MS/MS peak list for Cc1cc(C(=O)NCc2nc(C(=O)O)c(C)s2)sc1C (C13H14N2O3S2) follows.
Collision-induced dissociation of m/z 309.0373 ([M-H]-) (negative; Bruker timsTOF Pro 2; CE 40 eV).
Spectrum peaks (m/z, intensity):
high [30-100%]: 250.0248	178.0333	210.0057	111.0273 | mid [5-30%]: 99.9863	71.9911	125.0177	137.9894	126.0259	192.0494	249.0173	231.0610	70.9837	97.9945	111.0023	136.0227 | low [0-5%]: 212.0223	154.0336	217.0426	216.0356
CCS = 178.2
